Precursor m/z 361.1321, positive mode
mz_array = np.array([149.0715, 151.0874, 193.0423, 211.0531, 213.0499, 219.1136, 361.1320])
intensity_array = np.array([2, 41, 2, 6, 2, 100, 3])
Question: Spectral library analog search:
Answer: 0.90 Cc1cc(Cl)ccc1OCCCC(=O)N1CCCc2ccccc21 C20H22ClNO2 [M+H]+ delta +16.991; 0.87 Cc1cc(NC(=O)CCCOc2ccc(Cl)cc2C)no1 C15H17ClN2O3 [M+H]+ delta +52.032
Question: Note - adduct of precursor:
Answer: [M+H]+
Question: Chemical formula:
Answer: C19H21ClN2O3
Question: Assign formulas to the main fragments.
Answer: 219.1136 C12H15N2O2+; 211.0531 C11H12ClO2+; 151.0874 C8H11N2O+
Question: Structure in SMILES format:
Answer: CC(=O)Nc1ccc(NC(=O)CCCOc2ccc(Cl)cc2C)cc1
Question: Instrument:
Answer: Bruker timsTOF Pro 2
Question: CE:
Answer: 20 eV
Question: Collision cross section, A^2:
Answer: 197.0
